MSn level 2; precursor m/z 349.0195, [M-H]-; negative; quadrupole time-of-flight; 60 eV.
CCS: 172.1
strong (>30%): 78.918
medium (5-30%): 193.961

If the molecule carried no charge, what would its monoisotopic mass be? 350.0266. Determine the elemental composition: C15H15BrN2O3. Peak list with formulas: 193.961 C8H5BrN-; 78.918 Br-. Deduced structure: c12ccc(Br)cc1cc(C(=O)N1CCCC(C(=O)O)C1)[nH]2.
